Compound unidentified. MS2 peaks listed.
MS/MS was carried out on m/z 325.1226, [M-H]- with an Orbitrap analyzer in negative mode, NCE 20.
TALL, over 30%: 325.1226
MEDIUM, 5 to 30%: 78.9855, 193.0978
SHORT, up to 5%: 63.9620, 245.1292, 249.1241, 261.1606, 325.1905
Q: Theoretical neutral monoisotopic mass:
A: 326.1300
Q: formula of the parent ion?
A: C15H21N2O4S-
Q: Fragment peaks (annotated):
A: 193.0978 C10H13N2O2-, 78.9855 CH3O2S-, 63.9620 O2S-
Q: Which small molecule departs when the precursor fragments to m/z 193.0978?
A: C5H8O2S
Q: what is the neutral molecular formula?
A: C15H22N2O4S
Q: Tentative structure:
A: CC(C)Cc1cc(C(=O)NC2(C)CCS(=O)(=O)C2)cc(=O)[nH]1
